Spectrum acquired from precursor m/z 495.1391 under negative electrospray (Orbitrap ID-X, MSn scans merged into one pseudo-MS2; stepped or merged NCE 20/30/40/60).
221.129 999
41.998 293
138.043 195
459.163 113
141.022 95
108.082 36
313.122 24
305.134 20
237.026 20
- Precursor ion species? [M+Cl]-
- Neutral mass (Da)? 460.1700
- Top-ranked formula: C23H29ClN4O2S
- What's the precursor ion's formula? C23H29Cl2N4O2S-
- Which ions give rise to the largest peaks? 459.163 C23H28ClN4O2S-, 221.129 C12H17N2O2-, 41.998 CNO-
- NEUTRAL_LOSSES: ClH (hydrogen chloride) to 459.163
- Informative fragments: 41.998 = cyanate
- SMILES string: Cc1ncc(Cl)cc1NCc1ccc(C(=O)NC(CC2CCCC2)C(=O)NC2CC2)s1
